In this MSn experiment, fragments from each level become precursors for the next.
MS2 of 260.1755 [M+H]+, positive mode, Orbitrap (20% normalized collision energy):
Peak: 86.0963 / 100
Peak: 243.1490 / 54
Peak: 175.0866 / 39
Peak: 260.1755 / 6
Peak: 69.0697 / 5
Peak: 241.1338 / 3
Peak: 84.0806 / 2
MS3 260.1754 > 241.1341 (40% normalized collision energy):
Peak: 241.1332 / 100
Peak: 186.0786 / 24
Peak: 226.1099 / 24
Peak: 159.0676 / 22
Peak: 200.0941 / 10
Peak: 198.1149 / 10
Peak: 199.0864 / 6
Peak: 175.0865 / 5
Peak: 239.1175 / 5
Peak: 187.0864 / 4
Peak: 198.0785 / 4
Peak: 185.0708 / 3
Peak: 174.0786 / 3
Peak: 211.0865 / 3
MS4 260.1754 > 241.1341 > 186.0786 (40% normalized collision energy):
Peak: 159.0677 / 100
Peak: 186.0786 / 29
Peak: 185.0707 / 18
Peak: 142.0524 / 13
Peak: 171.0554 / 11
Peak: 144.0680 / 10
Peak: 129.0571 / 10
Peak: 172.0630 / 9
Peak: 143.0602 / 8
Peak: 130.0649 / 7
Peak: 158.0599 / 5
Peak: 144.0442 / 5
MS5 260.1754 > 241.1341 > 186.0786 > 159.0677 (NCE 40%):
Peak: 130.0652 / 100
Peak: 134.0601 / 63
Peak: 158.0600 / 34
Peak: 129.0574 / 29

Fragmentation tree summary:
C15H22N3O+ -(H5N)-> C15H17N2O+ -(C4H7)-> C11H10N2O+ -(CHN)-> C10H9NO+
Question: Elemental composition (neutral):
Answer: C15H21N3O
Question: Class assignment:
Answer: Quinolines and derivatives / Aminoquinolines and derivatives
Question: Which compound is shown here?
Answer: Primaquine
Question: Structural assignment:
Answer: COc1cc(NC(C)CCCN)c2ncccc2c1
